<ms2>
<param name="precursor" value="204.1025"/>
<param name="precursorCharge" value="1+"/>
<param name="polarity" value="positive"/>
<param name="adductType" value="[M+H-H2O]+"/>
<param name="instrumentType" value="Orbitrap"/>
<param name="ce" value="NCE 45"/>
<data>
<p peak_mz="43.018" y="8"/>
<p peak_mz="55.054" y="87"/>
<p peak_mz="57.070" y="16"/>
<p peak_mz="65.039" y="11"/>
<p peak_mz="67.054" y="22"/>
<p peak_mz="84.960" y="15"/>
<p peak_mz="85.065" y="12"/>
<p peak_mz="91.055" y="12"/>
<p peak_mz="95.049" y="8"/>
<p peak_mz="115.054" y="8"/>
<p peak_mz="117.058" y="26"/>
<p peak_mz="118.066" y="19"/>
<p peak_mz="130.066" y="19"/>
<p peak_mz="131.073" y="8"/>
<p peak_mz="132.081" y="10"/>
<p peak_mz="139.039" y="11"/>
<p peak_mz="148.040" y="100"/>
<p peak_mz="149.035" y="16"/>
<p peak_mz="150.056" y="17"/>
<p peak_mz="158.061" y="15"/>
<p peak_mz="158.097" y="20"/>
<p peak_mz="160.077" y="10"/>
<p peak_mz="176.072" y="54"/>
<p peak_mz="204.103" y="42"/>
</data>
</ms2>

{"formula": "C12H15NO3", "smiles": "C1CN(c2ccc(C(=O)O)cc2)CCC1O"}
